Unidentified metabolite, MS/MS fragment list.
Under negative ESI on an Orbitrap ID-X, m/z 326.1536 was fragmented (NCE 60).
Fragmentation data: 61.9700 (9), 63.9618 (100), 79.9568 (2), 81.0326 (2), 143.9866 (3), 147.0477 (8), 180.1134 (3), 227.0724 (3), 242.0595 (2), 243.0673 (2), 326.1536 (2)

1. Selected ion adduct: [M-H]-
2. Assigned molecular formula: C15H25N3O3S
3. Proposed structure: C1COCCC1Cn1cc(NS(=O)(=O)C2CCCCC2)cn1
